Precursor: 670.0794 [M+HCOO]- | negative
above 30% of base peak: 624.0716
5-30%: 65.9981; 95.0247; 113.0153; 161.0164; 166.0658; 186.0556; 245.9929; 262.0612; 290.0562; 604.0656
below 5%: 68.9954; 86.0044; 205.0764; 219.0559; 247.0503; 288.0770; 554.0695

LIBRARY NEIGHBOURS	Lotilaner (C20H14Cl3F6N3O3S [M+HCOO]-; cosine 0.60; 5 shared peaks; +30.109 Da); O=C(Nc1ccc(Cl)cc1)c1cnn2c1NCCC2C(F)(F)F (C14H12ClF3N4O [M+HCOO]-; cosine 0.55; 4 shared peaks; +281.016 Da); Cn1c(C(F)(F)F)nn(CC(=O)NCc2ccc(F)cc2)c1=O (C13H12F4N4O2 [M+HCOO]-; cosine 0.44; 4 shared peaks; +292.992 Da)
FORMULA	C26H17ClF9N3O3
SMILES	O=C(CNC(=O)c1ccc(C2=NOC(c3cc(Cl)cc(C(F)(F)F)c3)(C(F)(F)F)C2)c2ccccc12)NCC(F)(F)F
NAME	Afoxolaner
INSTRUMENT	Orbitrap ID-X
COLLISION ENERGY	stepped or merged NCE 15/20/60
